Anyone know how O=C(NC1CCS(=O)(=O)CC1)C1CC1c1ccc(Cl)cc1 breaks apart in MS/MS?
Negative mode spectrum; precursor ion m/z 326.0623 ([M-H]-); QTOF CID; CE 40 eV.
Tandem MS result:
strong [>30%]: [63.9628 [O2S-] 117.9959 [C3H4NO2S-] 151.0323 [C9H8Cl-] 177.0118 [C10H6ClO-] 326.0634 [C15H17ClNO3S-]]
medium [5-30%]: [64.9705 [HO2S-] 194.0382 [C10H9ClNO-] 234.0684 [C13H13ClNO-] 262.0989 [C15H17ClNO-]]
weak [<5%]: [74.9901 [C2H3OS-] 110.0614 [C6H8NO-] 174.0220 [C6H8NO3S-] 234.0776]
